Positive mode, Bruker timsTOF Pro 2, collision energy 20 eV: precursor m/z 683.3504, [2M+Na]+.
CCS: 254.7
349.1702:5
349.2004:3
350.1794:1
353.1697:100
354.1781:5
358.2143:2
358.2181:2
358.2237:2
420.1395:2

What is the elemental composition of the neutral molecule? C16H22N6O2.
